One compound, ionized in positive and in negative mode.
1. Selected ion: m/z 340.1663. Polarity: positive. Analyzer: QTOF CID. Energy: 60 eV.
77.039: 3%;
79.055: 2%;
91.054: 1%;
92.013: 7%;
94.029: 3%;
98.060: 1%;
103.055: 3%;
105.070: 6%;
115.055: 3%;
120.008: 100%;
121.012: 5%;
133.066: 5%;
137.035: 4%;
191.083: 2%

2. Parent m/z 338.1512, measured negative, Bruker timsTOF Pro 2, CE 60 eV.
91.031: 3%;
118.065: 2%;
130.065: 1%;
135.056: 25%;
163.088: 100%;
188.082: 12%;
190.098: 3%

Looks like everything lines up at 339.1590 from 340.1663 as [M+H]+; 339.1585 from 338.1512 as [M-H]- neutral.
Candidate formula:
C19H21N3O3
Identify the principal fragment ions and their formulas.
from the [M+H]+ precursor, 137.035 C6H5N2O2+; 133.066 C9H9O+; 120.008 C6H2NO2+; 105.070 C8H9+; 92.013 C5H2NO+
Name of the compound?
N-[(1S,2R)-2-hydroxy-2,3-dihydro-1H-inden-1-yl]-5-(pyrrolidine-1-carbonyl)-1H-pyrrole-3-carboxamide
SMILES:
O=C(NC1c2ccccc2CC1O)c1c[nH]c(C(=O)N2CCCC2)c1
